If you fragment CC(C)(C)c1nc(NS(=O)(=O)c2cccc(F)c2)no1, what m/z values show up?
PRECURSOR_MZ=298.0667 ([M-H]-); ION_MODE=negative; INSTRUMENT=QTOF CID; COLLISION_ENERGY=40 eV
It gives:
75.024 ... 0.06 | 95.030 ... 1.00 | 111.025 ... 0.09 | 135.037 ... 0.04 | 158.992 ... 0.77 | 198.998 ... 0.31
Ion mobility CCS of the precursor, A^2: 166.8
